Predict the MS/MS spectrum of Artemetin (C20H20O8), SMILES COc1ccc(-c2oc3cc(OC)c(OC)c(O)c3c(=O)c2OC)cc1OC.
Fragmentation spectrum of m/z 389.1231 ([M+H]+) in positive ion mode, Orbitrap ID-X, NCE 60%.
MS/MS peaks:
strong (>30%): 313.0708 [C17H13O6+] 331.0811 [C17H15O7+]
medium (5-30%): 285.0757 297.0760 [C17H13O5+] 316.0577 325.0705 [C18H13O6+] 341.0655 [C18H13O7+] 373.0917 [C19H17O8+]
